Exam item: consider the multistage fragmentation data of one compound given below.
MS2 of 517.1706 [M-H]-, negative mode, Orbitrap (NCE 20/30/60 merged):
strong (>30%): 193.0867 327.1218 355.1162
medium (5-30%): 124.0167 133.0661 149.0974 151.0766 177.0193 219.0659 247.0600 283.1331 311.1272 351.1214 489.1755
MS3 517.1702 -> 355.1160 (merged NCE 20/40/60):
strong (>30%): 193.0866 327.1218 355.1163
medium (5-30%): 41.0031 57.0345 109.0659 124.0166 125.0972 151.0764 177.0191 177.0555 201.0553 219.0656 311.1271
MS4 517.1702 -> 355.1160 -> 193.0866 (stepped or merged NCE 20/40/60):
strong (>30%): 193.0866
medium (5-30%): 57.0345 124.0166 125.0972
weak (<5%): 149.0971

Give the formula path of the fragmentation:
C26H29O11- -(C6H10O5)-> C20H19O6- -(C9H6O3)-> C11H13O3-
What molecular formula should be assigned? C26H30O11. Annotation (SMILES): CC(C)=CCc1c(OC2OC(CO)C(O)C(O)C2O)cc(O)c2c1OC(c1ccc(O)cc1)C(O)C2=O. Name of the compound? Phellamurin.
